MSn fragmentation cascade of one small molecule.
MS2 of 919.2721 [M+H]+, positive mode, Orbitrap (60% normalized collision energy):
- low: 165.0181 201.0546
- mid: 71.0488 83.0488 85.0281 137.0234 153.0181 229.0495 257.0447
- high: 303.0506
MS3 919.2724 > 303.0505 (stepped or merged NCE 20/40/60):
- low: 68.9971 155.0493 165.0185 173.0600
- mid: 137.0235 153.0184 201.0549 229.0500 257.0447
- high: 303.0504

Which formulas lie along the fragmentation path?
C39H51O25+ -(C24H40O18)-> C15H11O7+
Provide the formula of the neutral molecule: C39H50O25. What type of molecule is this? Flavonoid glycosides. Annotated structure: CC1OC(OCC2OC(Oc3c(-c4ccc(O)c(O)c4)oc4cc(O)cc(O)c4c3=O)C(OC3OC(C)C(O)C(OC4OC(CO)C(O)C(O)C4O)C3O)C(O)C2O)C(O)C(O)C1O.
